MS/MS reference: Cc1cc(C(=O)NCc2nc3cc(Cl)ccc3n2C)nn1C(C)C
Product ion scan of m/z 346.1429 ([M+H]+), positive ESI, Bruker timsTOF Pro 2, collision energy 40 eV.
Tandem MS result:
179.038   999 [C9H8ClN2+]
109.040   755 [C5H5N2O+]
151.087   397 [C8H11N2O+]
144.069   25 [C9H8N2+]
Collision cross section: 190.8
